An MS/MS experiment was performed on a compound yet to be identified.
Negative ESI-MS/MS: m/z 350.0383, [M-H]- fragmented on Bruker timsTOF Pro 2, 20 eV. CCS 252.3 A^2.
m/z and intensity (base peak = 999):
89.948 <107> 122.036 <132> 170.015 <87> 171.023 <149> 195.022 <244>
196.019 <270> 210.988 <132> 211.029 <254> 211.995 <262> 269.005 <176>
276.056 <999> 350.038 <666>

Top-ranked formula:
C13H13N5O3S2
Identify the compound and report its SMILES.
Cc1cc(NC(=O)CSc2nnc(NCc3ccco3)s2)on1
